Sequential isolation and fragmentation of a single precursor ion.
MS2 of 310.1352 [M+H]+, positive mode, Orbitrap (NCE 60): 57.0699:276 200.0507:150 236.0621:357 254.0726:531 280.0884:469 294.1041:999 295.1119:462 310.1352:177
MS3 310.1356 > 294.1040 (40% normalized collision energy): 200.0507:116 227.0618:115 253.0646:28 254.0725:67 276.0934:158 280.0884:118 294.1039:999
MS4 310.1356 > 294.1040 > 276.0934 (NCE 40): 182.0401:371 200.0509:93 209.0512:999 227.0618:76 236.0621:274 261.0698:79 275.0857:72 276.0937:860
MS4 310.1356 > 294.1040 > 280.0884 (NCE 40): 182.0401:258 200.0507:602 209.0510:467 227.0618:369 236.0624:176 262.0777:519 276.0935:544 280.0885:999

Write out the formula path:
C18H17FN3O+ -(CH4)-> C17H13FN3O+ -(H2O)-> C17H11FN3+
C18H17FN3O+ -(CH4)-> C17H13FN3O+ -(CH2)-> C16H11FN3O+
What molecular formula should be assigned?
C18H16FN3O
What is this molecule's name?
Pyridone 6
Identify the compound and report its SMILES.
CC(C)(C)c1nc2c3cc[nH]c(=O)c3c3cc(F)ccc3c2[nH]1
